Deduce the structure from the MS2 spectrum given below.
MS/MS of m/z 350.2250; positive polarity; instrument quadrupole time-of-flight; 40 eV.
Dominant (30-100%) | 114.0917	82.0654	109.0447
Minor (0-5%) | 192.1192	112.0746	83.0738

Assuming [M+H]+, what neutral mass results? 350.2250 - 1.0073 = 349.2177 Da.
Mass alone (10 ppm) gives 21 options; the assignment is C19H28FN3O2, error +3.3 ppm, RDBE 7.
Which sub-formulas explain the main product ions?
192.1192 C12H15FN+, loss of C7H14N2O2
114.0917 C6H12NO+, loss of C13H17FN2O
109.0447 C7H6F+, loss of C12H23N3O2; fluorobenzyl
82.0654 C5H8N+, loss of C14H21FN2O2
Identified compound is (2S,4S)-N-{1-[(4-fluorophenyl)methyl]piperidin-4-yl}-4-methoxy-1-methylpyrrolidine-2-carboxamide; C19H28FN3O2; COC1CC(C(=O)NC2CCN(Cc3ccc(F)cc3)CC2)N(C)C1
